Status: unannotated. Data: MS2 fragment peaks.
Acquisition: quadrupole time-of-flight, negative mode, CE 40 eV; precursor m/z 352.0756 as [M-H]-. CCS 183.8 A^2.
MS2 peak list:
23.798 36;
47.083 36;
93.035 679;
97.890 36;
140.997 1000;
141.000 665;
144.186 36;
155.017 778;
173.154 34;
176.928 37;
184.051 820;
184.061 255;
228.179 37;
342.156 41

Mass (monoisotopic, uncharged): 353.0834
Best-matching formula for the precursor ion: C18H14N3O3S-
What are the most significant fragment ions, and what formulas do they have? 184.051 C10H6N3O-; 155.017 C7H7O2S-; 141.000 C6H5O2S-
What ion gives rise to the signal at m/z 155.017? C7H7O2S-
Which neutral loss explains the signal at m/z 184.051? C8H8O2S
Formula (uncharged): C18H15N3O3S
rdbe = 13
Detected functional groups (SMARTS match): aniline nitrogen, benzene ring, furan, pyrimidine
What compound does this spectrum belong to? N-[2-(benzenesulfonyl)ethyl]-8-oxa-3,5-diazatricyclo[7.4.0.0,2,7]trideca-1(9),2(7),3,5,10,12-hexaen-6-amine
What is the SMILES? O=S(=O)(CCNc1ncnc2c1oc1ccccc12)c1ccccc1
